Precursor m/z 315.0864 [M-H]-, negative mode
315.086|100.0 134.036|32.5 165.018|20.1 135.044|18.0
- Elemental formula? C17H16O6
- Rings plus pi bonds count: 10
- Compound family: Phenylpropanoids and polyketides / Flavonoids
- What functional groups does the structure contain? ketone; phenol; methoxy; benzene ring
- Best-matching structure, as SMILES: COc1cc(O)c2c(c1)OC(c1ccc(OC)c(O)c1)CC2=O
- Which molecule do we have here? Persicogenin
- Instrument: Orbitrap ID-X
- Collision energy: NCE 20/45/60 merged
